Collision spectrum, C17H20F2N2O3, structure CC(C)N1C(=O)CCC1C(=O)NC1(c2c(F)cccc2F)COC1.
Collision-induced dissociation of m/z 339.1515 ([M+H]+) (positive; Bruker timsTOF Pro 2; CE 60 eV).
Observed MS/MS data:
75.023 16 C6H3+
84.045 92 C4H6NO+
101.039 100
119.029 16 C8H4F+
121.045 49 C8H6F+
127.036 61 C7H5F2+
139.036 20 C8H5F2+
141.052 27 C8H7F2+
Collision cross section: 177.1
